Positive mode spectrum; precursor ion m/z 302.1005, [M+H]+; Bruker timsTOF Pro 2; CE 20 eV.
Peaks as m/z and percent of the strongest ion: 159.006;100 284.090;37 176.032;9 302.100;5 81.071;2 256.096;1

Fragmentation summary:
284.090 C14H13F3NO2+; 176.032 C7H5F3NO+; 159.006 C7H2F3O+
Top-ranked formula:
C14H14F3NO3
Can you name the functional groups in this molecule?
carboxylic acid, amide, benzene ring, aryl fluoride
Top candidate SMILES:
O=C(NC1CCC(C(=O)O)CC1)c1ccc(F)c(F)c1F
